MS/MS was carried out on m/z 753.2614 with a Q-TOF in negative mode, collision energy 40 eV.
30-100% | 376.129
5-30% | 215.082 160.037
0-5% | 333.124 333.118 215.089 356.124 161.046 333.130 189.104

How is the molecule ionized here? [2M-H]-
Q: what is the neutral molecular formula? C19H18F3N3O2
rdbe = 11
Structure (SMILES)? CC(=O)Nc1cccc2c1CCN(C(=O)Nc1ccc(C(F)(F)F)cc1)C2
